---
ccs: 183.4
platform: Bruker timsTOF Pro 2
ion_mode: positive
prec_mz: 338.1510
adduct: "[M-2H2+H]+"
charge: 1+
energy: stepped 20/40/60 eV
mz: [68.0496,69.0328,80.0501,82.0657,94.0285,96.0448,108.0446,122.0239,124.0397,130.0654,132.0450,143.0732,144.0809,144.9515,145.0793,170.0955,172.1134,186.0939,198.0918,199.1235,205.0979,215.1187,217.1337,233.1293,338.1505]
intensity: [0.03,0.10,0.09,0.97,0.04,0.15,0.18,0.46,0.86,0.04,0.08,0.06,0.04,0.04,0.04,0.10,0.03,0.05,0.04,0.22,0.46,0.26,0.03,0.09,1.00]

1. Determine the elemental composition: C19H23N3O3
2. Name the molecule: 2-(2,4-dioxo-1,3-diazinan-1-yl)-N-{tricyclo[8.2.1.0,3,8]trideca-3,5,7-trien-13-yl}acetamide
3. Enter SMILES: O=C1CCN(CC(=O)NC2C3CCC2Cc2ccccc2C3)C(=O)N1
